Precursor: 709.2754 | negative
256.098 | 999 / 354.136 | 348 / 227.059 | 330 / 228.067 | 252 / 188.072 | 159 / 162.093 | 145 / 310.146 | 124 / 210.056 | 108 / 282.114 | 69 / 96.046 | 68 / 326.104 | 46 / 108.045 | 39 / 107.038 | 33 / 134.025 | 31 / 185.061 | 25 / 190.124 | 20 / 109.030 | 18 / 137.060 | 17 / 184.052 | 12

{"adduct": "[2M-H]-", "formula": "C20H21NO5", "fragments": "354.136 C20H20NO5-, 310.146 C19H20NO3-, 282.114 C17H16NO3-, 256.098 C15H14NO3-, 228.067 C13H10NO3-, 210.056 C13H8NO2-, 188.072 C11H10NO2-, 162.093 C10H12NO-", "groups": "carboxylic acid, amide, benzene ring, pyrrolidine", "smiles": "OC(=O)C1CCN(C(=O)c2ccccc2Oc2ccccc2OCC)C1", "name": "1-[2-(2-ethoxyphenoxy)benzoyl]pyrrolidine-3-carboxylic acid", "instrument": "Bruker timsTOF Pro 2", "collision_energy": "60 eV", "ccs": "258.8"}
